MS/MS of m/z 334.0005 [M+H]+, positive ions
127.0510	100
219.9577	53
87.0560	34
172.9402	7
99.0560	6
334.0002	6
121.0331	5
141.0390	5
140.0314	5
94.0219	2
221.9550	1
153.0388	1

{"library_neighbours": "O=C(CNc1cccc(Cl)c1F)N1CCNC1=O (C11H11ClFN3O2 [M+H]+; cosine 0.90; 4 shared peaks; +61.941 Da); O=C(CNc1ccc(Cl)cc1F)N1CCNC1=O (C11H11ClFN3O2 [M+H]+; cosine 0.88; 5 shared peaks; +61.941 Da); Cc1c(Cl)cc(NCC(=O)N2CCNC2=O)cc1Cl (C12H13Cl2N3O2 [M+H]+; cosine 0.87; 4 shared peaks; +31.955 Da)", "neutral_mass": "332.9924", "formula": "C11H10BrF2N3O2", "groups": "amide; imide; aniline nitrogen; urea; benzene ring; aryl fluoride; aryl bromide", "smiles": "O=C(CNc1cc(Br)c(F)cc1F)N1CCNC1=O", "name": "1-{2-[(5-bromo-2,4-difluorophenyl)amino]acetyl}imidazolidin-2-one", "instrument": "Bruker timsTOF Pro 2", "collision_energy": "20/40/60 eV combined", "ccs": "162.4"}
